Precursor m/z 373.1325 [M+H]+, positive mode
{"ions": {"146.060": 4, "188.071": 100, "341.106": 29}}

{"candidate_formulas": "C19H13FN8 (+1.4 ppm), C11H14F6N8 (+1.8 ppm), C20H21ClN2O3 (+3.1 ppm), C18H17FN4O4 (+4.9 ppm), C12H18FN8O3P (+7.7 ppm); 112 CHNOPSFCl formulas within 10 ppm", "formula": "C20H21ClN2O3", "fragments": "341.106 C19H18ClN2O2+, 188.071 C11H10NO2+, 146.060 C9H8NO+", "rdbe": "11", "smiles": "COC(CNC(=O)c1ccc2c(c1)CCN2C(C)=O)c1ccc(Cl)cc1", "instrument": "Bruker timsTOF Pro 2", "collision_energy": "20 eV", "ccs": "256.6"}
